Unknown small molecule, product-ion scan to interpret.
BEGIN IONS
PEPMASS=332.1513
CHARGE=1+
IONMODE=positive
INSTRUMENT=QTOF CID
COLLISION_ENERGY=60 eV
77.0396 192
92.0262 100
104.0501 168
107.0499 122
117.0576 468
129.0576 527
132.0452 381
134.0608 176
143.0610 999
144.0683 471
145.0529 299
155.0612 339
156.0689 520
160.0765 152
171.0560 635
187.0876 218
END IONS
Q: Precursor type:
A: [M+H]+
Q: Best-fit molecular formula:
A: C19H17N5O
Q: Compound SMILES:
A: COc1ccc(-n2ccc(CNc3cnc4ccccc4n3)n2)cc1
